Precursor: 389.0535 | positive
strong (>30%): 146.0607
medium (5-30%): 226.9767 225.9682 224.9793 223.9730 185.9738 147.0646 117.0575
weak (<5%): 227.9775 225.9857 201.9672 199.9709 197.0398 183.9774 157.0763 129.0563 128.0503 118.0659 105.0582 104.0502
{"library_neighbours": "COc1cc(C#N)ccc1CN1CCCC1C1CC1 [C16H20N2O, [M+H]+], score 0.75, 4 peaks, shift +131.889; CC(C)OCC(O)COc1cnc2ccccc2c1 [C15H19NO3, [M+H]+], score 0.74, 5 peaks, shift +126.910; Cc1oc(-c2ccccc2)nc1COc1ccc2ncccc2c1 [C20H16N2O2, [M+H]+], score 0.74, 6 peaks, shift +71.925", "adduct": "[M+H]+", "formula": "C15H21BrN2O3S", "fragments": "224.9793 C9H8BrNO+, 146.0607 C9H8NO+, 117.0575 C8H7N+", "smiles": "CCC(CC)N(C)S(=O)(=O)c1cc2c(cc1Br)NC(=O)CC2", "instrument": "Bruker timsTOF Pro 2", "collision_energy": "60 eV", "ccs": "187.2"}
